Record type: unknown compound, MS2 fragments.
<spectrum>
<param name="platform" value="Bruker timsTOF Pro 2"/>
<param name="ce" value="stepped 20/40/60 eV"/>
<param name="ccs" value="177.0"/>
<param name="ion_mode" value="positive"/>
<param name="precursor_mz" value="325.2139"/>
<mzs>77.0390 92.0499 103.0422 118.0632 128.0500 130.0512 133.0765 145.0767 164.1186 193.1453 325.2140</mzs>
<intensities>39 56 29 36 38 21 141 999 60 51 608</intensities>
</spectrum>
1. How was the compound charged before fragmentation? [M+H]+
2. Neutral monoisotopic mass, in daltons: 324.2062
3. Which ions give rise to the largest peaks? 193.1453 C10H17N4+, 164.1186 C9H14N3+, 145.0767 C9H9N2+, 133.0765 C8H9N2+, 77.0390 C6H5+
4. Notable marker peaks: 77.0390 = phenyl
5. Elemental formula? C18H24N6
6. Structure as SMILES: CC(C)c1nc2n(n1)CC(NCc1nc3ccccc3n1C)CC2
